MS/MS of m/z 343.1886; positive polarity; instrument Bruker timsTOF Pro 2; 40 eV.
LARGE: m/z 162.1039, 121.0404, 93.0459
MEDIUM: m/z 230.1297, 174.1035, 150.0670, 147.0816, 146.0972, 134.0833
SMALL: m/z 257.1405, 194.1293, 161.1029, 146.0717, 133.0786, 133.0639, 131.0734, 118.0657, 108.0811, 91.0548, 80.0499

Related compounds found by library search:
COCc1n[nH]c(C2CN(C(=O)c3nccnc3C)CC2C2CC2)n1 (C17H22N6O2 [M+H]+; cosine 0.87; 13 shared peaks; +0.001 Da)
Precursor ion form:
[M+H]+
Molecular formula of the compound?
C17H22N6O2
Fragment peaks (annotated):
162.1039 C9H12N3+; 150.0670 C7H8N3O+; 134.0833 C8H10N2+; 121.0404 C6H5N2O+; 93.0459 C5H5N2+
Predicted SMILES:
COCc1n[nH]c(C2CN(C(=O)c3cnc(C)cn3)CC2C2CC2)n1
Title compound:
2-[(3R,4R)-3-cyclopropyl-4-[3-(methoxymethyl)-1H-1,2,4-triazol-5-yl]pyrrolidine-1-carbonyl]-5-methylpyrazine
